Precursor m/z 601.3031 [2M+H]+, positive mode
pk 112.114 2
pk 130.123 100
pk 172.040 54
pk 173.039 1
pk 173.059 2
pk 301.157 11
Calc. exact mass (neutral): 300.1474
Provide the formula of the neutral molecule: C17H20N2O3
Name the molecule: 4-[3-(hydroxymethyl)-4-methylpiperidine-1-carbonyl]-1,2-dihydroisoquinolin-1-one
Best-matching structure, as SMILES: CC1CCN(C(=O)c2c[nH]c(=O)c3ccccc23)CC1CO
Instrument: Bruker timsTOF Pro 2
Collision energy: 60 eV
CCS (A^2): 289.7
